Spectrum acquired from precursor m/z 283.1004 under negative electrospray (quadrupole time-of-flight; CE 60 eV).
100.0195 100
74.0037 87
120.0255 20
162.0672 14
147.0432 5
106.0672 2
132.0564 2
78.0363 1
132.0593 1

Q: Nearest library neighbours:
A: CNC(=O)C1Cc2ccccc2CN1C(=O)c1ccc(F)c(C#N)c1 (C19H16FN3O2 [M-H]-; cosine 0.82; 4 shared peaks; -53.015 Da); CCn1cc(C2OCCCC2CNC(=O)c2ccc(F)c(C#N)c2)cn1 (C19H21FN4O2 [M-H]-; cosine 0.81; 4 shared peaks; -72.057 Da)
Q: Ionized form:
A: [M-H]-
Q: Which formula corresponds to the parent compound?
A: C15H13FN4O
Q: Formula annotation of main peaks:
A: 120.0255 C7H3FN-, 100.0195 C7H2N-, 74.0037 C5N-
Q: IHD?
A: 11
Q: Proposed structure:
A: Cc1c(C2CC2)n[nH]c1NC(=O)c1ccc(F)c(C#N)c1
